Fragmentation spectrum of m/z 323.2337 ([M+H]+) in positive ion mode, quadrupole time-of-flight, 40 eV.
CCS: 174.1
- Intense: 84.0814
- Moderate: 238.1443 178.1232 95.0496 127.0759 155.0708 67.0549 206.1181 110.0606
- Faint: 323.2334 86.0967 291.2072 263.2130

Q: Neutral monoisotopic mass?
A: 322.2256
Q: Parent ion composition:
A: C18H31N2O3+
Q: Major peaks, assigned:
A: 238.1443 C13H20NO3+; 178.1232 C11H16NO+; 84.0814 C5H10N+
Q: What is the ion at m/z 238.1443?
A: C13H20NO3+
Q: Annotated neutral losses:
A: C5H11N (piperidine) to 238.1443
Q: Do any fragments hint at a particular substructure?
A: 84.0814 = tetrahydropyridinium (piperidine type)
Q: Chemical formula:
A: C18H30N2O3
Q: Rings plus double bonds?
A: 5
Q: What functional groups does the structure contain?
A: ester; amide; methoxy; tertiary amine; piperidine
Q: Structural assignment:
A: COC(=O)C1CCCC1C(=O)N1CCCC(N2CCCCC2)C1
